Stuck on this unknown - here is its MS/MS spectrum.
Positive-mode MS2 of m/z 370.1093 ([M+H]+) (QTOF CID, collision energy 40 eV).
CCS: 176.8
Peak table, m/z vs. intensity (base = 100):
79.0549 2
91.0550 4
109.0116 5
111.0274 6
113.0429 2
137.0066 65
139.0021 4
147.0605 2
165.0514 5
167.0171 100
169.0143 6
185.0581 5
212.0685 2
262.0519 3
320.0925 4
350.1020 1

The [M+H]+ assignment implies a neutral mass of 370.1093 - 1.0073 = 369.1020 Da.
Accurate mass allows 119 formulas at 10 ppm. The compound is C18H18F3NO2S (+2.7 ppm, 9 rings plus double bonds).
Top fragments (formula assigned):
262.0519 C11H11F3NOS+, loss of C7H8O
185.0581 C10H8F3+, loss of C8H11NO2S
167.0171 C8H7O2S+, loss of C10H12F3N
165.0514 C10H7F2+, loss of C8H12FNO2S
Best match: O=C(NC(CCc1ccccc1)C(F)(F)F)c1cc2c(s1)CCOC2 [C18H18F3NO2S]
